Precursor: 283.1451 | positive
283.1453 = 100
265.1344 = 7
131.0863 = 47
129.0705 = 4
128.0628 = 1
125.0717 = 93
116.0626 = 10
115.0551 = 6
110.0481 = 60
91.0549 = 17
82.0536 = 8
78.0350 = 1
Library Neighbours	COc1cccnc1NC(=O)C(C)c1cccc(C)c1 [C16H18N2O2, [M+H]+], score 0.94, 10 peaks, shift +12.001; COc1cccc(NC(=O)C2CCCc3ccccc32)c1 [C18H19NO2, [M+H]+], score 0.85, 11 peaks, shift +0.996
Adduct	[M+H]+
Formula	C17H18N2O2
Fragments	265.1344 C17H17N2O+, 131.0863 C10H11+, 125.0717 C6H9N2O+, 116.0626 C9H8+, 115.0551 C9H7+, 110.0481 C5H6N2O+, 91.0549 C7H7+, 82.0536 C4H6N2+
Neutral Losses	H2O (water) to 265.1344
Smiles	c1c(CC(=O)Nc2ncccc2OC)ccc2c1CCC2
Instrument	Bruker timsTOF Pro 2
Collision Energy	20/40/60 eV combined
Ccs	165.8
